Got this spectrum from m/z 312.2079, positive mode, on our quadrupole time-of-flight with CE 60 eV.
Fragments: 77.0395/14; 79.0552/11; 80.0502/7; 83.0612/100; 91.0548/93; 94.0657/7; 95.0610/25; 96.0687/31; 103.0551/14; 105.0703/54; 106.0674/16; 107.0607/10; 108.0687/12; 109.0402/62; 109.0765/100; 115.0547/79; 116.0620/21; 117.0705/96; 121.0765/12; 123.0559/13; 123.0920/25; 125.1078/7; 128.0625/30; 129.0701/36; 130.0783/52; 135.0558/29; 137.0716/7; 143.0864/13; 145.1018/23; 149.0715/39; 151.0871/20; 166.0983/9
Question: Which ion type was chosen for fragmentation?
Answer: [M+H]+
Question: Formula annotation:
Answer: C19H25N3O
Question: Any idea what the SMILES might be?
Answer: [nH]1nc(C)c(C(=O)NCC2CCCc3ccccc32)c1C(C)C
